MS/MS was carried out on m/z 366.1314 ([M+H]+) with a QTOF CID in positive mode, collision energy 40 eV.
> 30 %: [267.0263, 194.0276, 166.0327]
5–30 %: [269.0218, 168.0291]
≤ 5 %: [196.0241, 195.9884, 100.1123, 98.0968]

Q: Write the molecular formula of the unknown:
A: C17H23N3O2S2
Q: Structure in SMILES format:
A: Cc1sc2nc(SCC(=O)N3CCCCCC3)n(C)c(=O)c2c1C
Q: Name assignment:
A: 2-{[2-(azepan-1-yl)-2-oxoethyl]sulfanyl}-3,5,6-trimethyl-3H,4H-thieno[2,3-d]pyrimidin-4-one
